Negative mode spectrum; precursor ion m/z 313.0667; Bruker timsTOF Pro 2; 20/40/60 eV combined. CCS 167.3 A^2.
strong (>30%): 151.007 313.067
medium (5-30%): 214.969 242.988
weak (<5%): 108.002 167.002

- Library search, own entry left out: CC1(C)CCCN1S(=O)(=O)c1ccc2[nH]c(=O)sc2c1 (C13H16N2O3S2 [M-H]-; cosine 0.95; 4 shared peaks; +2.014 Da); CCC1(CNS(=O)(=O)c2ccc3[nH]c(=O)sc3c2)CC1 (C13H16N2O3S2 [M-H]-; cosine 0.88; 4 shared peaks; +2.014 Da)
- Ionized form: [M-H]-
- What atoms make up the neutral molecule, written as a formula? C13H15FN2O4S
- Major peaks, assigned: 242.988 C8H4FN2O4S-, 214.969 C7H2FNO4S-
- Putative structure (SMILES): CCC1(C)CN(S(=O)(=O)c2cc3oc(=O)[nH]c3cc2F)C1
